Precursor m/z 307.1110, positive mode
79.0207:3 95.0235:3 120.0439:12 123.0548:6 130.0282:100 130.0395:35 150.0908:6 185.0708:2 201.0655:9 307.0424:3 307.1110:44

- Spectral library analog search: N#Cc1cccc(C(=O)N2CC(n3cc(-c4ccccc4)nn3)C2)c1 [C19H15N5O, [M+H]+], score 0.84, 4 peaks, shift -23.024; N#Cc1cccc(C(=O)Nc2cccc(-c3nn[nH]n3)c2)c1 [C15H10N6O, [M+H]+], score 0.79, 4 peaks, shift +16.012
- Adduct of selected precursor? [M+H]+
- Formula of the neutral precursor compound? C15H18N2O3S
- Which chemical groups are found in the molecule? amide; sulfone; nitrile; benzene ring
- Report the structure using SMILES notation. CC(C)CS(=O)(=O)C1CN(C(=O)c2ccc(C#N)cc2)C1
- MS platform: Orbitrap ID-X
- CE: merged NCE 20/30/60
